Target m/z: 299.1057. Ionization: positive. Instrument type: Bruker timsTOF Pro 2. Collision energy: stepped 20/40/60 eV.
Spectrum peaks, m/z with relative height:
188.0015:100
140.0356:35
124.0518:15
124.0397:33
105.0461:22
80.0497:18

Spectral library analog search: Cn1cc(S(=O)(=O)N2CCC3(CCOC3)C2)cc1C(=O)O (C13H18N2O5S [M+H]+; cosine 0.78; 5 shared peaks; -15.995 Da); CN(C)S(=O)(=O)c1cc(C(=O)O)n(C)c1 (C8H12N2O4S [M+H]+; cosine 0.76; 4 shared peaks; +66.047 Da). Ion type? [M+H-CH3OH]+. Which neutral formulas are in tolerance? C14H22N2O5S (-0.9 ppm), C10H16ClFN10 (+4.4 ppm), C18H22N2S2 (+6.7 ppm); 65 CHNOPSFCl formulas within 10 ppm. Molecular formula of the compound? C14H22N2O5S. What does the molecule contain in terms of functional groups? carboxylic acid; methoxy; sulfonamide. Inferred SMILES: COCC1(CCNS(=O)(=O)c2cc(C(=O)O)n(C)c2)CCC1. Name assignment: 4-({2-[1-(methoxymethyl)cyclobutyl]ethyl}sulfamoyl)-1-methyl-1H-pyrrole-2-carboxylic acid.
